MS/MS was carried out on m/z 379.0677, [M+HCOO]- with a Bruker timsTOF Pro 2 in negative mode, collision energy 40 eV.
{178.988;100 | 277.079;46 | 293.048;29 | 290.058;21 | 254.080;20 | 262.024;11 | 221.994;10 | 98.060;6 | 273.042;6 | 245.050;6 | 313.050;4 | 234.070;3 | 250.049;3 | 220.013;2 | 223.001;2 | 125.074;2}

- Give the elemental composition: C14H14ClF3N2O2
- Which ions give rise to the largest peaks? 293.048 C14H11ClFN2O2-; 277.079 C14H11F2N2O2-; 178.988 C7H3ClF3-
- Putative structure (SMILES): CC1CN(C(=O)c2cc(Cl)cc(C(F)(F)F)c2)CC1C(N)=O
